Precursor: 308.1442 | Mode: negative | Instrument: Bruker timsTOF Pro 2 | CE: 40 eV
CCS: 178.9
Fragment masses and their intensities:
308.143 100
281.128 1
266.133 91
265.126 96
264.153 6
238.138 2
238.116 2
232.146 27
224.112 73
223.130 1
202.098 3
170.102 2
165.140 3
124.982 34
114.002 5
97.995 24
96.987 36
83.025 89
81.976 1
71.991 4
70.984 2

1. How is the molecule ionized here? [M-H]-
2. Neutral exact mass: 309.1511
3. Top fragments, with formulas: 266.133 C13H20N3OS-; 264.153 C14H22N3S-; 124.982 C4HN2OS-; 114.002 C4H4NOS-; 97.995 C3H2N2S-; 96.987 C3HN2S-
4. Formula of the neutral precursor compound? C15H23N3O2S
5. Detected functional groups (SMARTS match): amide, thiazole
6. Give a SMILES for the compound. CCCC1CCCN(C(=O)c2csc(NC(C)=O)n2)CC1
